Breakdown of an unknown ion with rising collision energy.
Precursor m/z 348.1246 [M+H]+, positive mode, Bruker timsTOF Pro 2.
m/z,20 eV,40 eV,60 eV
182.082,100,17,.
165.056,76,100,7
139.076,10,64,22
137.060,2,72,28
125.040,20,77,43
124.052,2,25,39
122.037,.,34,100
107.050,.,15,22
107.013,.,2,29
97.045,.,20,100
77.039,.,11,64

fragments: 139.076 C8H11O2+; 137.060 C8H9O2+; 124.052 C7H8O2+; 122.037 C7H6O2+; 107.050 C7H7O+; 97.045 C6H6F+; 77.039 C6H5+
formula: C18H18FNO5
smiles: c1(F)ccc(C(CC(=O)O)NC(=O)c2cc(OC)cc(OC)c2)cc1
name: 3-[(3,5-dimethoxyphenyl)formamido]-3-(4-fluorophenyl)propanoic acid
